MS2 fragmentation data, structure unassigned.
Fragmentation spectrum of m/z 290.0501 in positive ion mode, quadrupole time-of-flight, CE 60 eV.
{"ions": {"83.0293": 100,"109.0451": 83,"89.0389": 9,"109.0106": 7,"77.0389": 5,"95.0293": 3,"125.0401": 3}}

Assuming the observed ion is [M+H]+, M is 290.0501 - 1.0073 = 289.0428 Da.
Mass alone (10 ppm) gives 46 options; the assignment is C11H12FNO5S, error +2.8 ppm, RDBE 6.
How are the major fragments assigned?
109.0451 C7H6F+, loss of C4H7NO5S; fluorobenzyl
109.0106 C6H5S+, loss of C5H8FNO5
95.0293 C6H4F+, loss of C5H9NO5S
89.0389 C7H5+, loss of C4H8FNO5S
77.0389 C6H5+, loss of C5H8FNO5S; phenyl
Annotation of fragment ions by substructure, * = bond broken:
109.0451 *c1c(C)cccc1F
95.0293 *c1cccc(F)c1*
89.0389 *c1cccc(C)c1*
Identification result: 1-(2-fluoro-6-methylbenzenesulfonyl)-3-hydroxyazetidine-3-carboxylic acid (C11H12FNO5S) with SMILES Cc1cccc(F)c1S(=O)(=O)N1CC(O)(C(=O)O)C1.
